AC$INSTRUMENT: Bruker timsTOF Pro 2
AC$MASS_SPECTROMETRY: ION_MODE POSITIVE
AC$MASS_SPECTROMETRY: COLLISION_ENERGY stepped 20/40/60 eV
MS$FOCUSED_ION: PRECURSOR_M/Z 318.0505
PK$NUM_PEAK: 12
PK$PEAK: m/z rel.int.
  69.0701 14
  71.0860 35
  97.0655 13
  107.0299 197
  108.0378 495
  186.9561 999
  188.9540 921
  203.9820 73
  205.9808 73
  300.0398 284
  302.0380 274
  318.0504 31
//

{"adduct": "[M+H]+", "neutral_mass": "317.0427", "precursor_ion": "C13H18BrFNO2+", "neutral_losses": "H2O (water) to 300.0398", "formula": "C13H17BrFNO2", "rdbe": "5", "smiles": "CC(C)C(O)CC(=O)NCc1cc(F)ccc1Br"}
